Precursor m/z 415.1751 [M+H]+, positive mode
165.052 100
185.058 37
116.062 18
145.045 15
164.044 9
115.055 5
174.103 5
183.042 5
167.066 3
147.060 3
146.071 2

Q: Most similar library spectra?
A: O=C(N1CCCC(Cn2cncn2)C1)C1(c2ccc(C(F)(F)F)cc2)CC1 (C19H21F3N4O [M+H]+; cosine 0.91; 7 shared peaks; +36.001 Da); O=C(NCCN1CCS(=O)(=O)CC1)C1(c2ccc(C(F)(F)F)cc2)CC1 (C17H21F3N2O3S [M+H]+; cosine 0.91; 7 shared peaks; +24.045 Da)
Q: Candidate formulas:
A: C16H32ClN2O6P (-2.0 ppm), C22H21F3N4O (+2.6 ppm), C16H33Cl2N4O2P (-9.6 ppm); 149 CHNOPSFCl formulas within 10 ppm
Q: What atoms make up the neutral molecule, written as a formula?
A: C22H21F3N4O
Q: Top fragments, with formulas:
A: 185.058 C10H8F3+; 165.052 C10H7F2+; 145.045 C10H6F+
Q: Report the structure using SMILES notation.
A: O=C(N1CCCC(c2nnc3ccccn23)C1)C1(c2cccc(C(F)(F)F)c2)CC1
Q: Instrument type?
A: Bruker timsTOF Pro 2
Q: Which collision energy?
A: 60 eV
Q: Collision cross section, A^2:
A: 183.7
